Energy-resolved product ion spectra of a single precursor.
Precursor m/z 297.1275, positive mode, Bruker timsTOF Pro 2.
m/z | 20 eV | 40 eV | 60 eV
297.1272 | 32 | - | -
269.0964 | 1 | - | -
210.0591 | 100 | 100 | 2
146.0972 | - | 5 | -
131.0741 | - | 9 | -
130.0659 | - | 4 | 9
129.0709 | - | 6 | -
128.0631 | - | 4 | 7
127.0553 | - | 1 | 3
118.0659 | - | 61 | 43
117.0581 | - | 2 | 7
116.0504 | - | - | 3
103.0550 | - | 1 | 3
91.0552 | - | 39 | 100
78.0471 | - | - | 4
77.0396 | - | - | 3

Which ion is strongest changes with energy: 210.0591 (C10H12NO2S+) at the low end, 91.0552 (C7H7+) at the high end.
1. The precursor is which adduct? [M+H]+
2. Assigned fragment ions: 210.0591 C10H12NO2S+, 118.0659 C8H8N+, 91.0552 C7H7+
3. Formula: C14H20N2O3S
4. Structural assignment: O=S1(=O)CCCN1c1cccc(CNC2CCOC2)c1
